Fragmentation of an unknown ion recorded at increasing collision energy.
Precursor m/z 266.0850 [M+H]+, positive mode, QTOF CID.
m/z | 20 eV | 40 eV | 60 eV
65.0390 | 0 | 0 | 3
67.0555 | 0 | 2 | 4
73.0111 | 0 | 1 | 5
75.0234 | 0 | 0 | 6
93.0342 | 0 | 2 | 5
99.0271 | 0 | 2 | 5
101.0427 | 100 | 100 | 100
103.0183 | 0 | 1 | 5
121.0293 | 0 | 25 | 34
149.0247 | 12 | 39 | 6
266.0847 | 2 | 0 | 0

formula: C13H15NO3S
smiles: O=C(O)c1cccc(C(=O)NCC2CCCS2)c1
